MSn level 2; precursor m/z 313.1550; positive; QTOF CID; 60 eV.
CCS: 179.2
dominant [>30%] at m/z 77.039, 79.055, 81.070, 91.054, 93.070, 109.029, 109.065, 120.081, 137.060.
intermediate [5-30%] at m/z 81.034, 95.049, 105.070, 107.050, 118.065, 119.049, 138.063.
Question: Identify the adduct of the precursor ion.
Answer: [M+H]+
Question: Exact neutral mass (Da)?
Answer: 312.1474
Question: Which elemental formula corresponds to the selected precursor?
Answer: C18H21N2O3+
Question: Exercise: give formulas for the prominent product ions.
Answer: 137.060 C8H9O2+, 120.081 C8H10N+, 109.029 C6H5O2+, 93.070 C7H9+, 91.054 C7H7+, 81.070 C6H9+, 79.055 C6H7+, 77.039 C6H5+
Question: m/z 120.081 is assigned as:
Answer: C8H10N+
Question: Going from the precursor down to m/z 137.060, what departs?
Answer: C10H12N2O
Question: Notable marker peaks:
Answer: 91.054 = benzyl/tropylium; 77.039 = phenyl
Question: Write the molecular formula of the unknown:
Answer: C18H20N2O3
Question: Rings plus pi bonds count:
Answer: 10
Question: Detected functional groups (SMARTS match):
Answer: amide, benzene ring, furan
Question: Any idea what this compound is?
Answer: N-[2-(2,3-dihydro-1H-isoindol-2-yl)-2-oxoethyl]-3-(propan-2-yl)furan-2-carboxamide
Question: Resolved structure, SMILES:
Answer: CC(C)c1ccoc1C(=O)NCC(=O)N1Cc2ccccc2C1
